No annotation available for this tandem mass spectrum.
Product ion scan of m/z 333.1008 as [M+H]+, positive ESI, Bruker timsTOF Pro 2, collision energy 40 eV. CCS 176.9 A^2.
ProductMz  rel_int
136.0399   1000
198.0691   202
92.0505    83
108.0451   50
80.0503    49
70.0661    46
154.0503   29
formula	C17H17ClN2O3
smiles	Cc1cc(=O)c(C(=O)N2CCC(Oc3cccc(Cl)c3)C2)c[nH]1
name	5-[3-(3-chlorophenoxy)pyrrolidine-1-carbonyl]-2-methyl-1,4-dihydropyridin-4-one
